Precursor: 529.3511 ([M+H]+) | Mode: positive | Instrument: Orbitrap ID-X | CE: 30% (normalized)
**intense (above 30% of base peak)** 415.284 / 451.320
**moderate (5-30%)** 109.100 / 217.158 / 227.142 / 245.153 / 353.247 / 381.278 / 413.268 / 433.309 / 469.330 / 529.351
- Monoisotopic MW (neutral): 528.3451
- Which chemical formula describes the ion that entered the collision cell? C32H49O6+
- Note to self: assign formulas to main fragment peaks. 469.330 C30H45O4+; 451.320 C30H43O3+; 433.309 C30H41O2+; 415.284 C26H39O4+; 413.268 C26H37O4+; 245.153 C16H21O2+; 227.142 C16H19O+; 217.158 C15H21O+
- Propose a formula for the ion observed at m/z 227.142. C16H19O+
- What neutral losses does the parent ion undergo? C2H4O2 (acetic acid) to 469.330
- Formula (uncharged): C32H48O6
- Ring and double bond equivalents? 9
- Compound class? Prenol lipids
- What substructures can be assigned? ester; ketone; alcohol; epoxide; steroid-type tetracycle
- Elucidated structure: CC(=O)OC(CC(C)C1=C2CC(O)C3C4(C)CCC(=O)C(C)(C)C4CCC3(C)C2(C)CC1=O)C1OC1(C)C
- Name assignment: Alisol C monoacetate
- Which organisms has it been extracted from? Alisma plantago-aquatica
